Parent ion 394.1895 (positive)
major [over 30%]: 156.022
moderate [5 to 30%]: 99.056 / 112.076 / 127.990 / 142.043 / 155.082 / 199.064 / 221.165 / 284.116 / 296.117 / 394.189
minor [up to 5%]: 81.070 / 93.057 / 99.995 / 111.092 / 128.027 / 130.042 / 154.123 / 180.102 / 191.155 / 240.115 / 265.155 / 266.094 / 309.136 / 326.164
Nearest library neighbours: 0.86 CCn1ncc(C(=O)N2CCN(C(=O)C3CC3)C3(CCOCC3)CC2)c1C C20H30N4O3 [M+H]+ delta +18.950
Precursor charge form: [M+H]+
Candidate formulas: C20H28ClN3O3 (+0.8 ppm), C13H28ClN9OS (-1.0 ppm), C18H29F2NO4S (+9.4 ppm); 83 CHNOPSFCl formulas within 10 ppm
Determine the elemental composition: C20H28ClN3O3
Fragment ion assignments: 296.117 C14H19ClN3O2+; 284.116 C13H19ClN3O2+; 221.165 C13H21N2O+; 199.064 C9H12ClN2O+; 156.022 C7H7ClNO+; 155.082 C7H11N2O2+; 127.990 C5H3ClNO+; 112.076 C6H10NO+
Identify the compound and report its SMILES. CCn1cc(Cl)cc1C(=O)N1CCN(C(=O)C2CC2)C2(CCOCC2)CC1
Instrument: Bruker timsTOF Pro 2
Collision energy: stepped 20/40/60 eV
Collision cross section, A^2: 189.0
